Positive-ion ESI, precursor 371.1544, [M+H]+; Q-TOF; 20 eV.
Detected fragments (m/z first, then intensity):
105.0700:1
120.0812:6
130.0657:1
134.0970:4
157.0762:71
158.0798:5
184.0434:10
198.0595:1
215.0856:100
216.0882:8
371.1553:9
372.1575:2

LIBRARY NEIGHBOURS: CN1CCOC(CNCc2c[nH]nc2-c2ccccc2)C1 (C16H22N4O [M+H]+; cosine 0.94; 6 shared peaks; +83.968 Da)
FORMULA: C19H22N4O2S
SMILES: CNS(=O)(=O)Cc1ccccc1CNCc1c[nH]nc1-c1ccccc1
